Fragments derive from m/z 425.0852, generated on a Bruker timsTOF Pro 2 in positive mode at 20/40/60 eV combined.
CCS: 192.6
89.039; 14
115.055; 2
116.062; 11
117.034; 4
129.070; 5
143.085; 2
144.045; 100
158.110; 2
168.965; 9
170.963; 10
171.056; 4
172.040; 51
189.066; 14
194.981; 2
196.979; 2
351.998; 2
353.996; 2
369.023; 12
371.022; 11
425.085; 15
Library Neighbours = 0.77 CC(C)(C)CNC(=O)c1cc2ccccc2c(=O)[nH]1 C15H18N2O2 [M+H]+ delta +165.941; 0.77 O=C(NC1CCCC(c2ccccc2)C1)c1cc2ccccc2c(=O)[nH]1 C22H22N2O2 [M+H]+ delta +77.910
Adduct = [M+H]+
Formula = C22H21BrN2O2
Smiles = O=C(NC(Cc1cccc(Br)c1)CC1CC1)c1cc2ccccc2c(=O)[nH]1
